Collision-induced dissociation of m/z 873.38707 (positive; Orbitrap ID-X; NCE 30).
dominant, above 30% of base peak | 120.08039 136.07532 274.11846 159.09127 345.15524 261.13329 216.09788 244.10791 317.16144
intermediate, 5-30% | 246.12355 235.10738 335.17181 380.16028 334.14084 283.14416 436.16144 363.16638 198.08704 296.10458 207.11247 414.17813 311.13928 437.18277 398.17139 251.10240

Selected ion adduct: [M+H]+
Top-ranked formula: C42H52N10O11
Proper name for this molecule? Leucokinin VIII
Structure, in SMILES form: CC(NC(=O)CN)C(=O)NC(CO)C(=O)NC(Cc1ccccc1)C(=O)NC(Cc1ccc(O)cc1)C(=O)NC(CO)C(=O)NC(Cc1c[nH]c2ccccc12)C(=O)NCC(N)=O
